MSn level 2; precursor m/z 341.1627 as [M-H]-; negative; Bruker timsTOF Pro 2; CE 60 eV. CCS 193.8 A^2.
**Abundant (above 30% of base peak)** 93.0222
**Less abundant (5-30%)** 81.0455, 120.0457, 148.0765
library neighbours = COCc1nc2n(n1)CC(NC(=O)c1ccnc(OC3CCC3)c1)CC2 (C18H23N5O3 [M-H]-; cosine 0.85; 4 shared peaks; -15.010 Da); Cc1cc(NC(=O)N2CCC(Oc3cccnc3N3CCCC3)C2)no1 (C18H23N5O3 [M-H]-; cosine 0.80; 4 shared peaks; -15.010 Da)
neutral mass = 342.1692
formula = C18H22N4O3
smiles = Cn1ccnc1C1OCCC1NC(=O)c1ccnc(OC2CCC2)c1
